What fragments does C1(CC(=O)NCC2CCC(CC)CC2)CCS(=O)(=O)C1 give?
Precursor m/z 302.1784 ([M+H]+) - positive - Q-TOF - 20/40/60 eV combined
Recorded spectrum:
DOMINANT, 30-100%:
208.170 302.179
INTERMEDIATE, 5-30%:
84.045 133.032 142.160 161.027
MINOR, 0-5%:
83.086 236.201
